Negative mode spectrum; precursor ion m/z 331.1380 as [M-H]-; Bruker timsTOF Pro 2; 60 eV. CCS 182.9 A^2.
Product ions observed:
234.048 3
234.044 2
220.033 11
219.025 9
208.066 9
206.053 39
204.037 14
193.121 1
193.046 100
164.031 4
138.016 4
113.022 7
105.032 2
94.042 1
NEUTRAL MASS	332.1449
PRECURSOR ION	C17H17F2N4O-
FRAGMENTS	220.033 C10H4F2N3O-, 206.053 C10H6F2N3-, 204.037 C10H4F2N3-, 164.031 C9H4F2N-, 113.022 C6H3F2-
FORMULA	C17H18F2N4O
RDBE	10
GROUPS	urea, benzene ring, piperidine, pyrazole, aryl fluoride
SMILES	Cn1nc(-c2cc(F)cc(F)c2)cc1NC(=O)N1CCCC2CC21
